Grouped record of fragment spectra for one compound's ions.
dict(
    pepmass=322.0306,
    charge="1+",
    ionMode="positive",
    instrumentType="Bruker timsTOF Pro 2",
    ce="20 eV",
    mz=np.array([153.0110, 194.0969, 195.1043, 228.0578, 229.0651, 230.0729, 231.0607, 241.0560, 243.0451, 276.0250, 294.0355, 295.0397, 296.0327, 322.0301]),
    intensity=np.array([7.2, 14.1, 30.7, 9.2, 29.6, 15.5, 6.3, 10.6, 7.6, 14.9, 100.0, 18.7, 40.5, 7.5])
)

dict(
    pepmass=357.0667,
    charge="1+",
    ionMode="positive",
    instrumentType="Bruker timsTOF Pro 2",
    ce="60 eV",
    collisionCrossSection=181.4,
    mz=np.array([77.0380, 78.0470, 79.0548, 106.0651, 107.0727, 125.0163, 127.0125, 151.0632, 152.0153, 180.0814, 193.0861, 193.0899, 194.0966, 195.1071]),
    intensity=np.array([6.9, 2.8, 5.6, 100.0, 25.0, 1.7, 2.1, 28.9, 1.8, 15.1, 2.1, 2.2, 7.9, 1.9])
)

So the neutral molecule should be 339.0339 from 322.0306 as [M+H-H2O]+; 339.0329 from 357.0667 as [M+NH4]+.
Q: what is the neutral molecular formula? C15H14ClNO4S
Assigned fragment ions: from the [M+NH4]+ precursor, 107.0727 C7H9N+; 106.0651 C7H8N+; 79.0548 C6H7+; 77.0380 C6H5+
SMILES: Cc1cc(Cl)ccc1S(=O)(=O)Nc1cccc(CC(=O)O)c1
